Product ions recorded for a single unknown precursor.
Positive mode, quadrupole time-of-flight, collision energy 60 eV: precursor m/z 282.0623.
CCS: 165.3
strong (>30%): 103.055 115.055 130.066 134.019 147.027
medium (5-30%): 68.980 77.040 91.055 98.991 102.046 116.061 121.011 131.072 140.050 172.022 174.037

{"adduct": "[M+H]+", "neutral_mass": "281.0544", "precursor_ion": "C13H16NO2S2+", "fragments": "174.037 C10H8NS+, 172.022 C10H6NS+, 121.011 C7H5S+, 98.991 C4H3OS+, 91.055 C7H7+, 77.040 C6H5+", "diagnostic_ions": "91.055 = benzyl/tropylium, 77.040 = phenyl", "formula": "C13H15NO2S2", "rdbe": "7", "groups": "alcohol, methoxy, thioether, benzene ring", "name": "(3-methoxy-4-{3-[(methylsulfanyl)methyl]phenyl}-1,2-thiazol-5-yl)methanol", "smiles": "COc1nsc(CO)c1-c1cccc(CSC)c1"}
